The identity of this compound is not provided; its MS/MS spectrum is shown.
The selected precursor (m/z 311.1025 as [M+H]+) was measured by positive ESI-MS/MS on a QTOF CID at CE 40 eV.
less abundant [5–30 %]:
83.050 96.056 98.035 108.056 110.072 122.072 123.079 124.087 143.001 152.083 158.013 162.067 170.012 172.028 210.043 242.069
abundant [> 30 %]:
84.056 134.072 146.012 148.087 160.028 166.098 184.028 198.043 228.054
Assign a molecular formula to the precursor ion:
C12H16ClN6O2+
Major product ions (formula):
228.054 C9H11ClN3O2+, 184.028 C7H7ClN3O+, 166.098 C8H12N3O+, 160.028 C5H7ClN3O+, 148.087 C8H10N3+, 146.012 C4H5ClN3O+, 134.072 C7H8N3+, 84.056 C3H6N3+
m/z 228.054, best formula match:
C9H11ClN3O2+
Proposed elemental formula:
C12H15ClN6O2
Translate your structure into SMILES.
COc1ncc(Cl)c(NCC2CCC(c3ncn[nH]3)O2)n1
